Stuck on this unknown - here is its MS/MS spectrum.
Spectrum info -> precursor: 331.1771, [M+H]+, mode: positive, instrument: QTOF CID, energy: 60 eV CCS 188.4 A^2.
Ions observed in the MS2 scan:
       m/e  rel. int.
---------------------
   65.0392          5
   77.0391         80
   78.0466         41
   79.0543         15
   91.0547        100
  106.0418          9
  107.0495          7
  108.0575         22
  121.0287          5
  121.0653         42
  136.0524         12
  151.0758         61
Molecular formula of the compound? C17H22N4O3. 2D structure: COc1cc(CN2CCN(c3cnn(C)c3)C(=O)C2)cc(OC)c1.
